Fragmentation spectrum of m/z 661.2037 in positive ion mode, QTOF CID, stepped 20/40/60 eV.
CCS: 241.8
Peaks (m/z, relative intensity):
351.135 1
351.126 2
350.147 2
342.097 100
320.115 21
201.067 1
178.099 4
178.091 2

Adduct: [2M+Na]+
Neutral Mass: 319.1069
Formula: C17H13N5O2
Fragments: 342.097 C17H13N5NaO2+
Rdbe: 14
Groups: pyridine
Smiles: Cc1noc2nc(C3CC3)cc(-c3nc(-c4ccccn4)no3)c12
Name: 2-(5-{6-cyclopropyl-3-methyl-[1,2]oxazolo[5,4-b]pyridin-4-yl}-1,2,4-oxadiazol-3-yl)pyridine
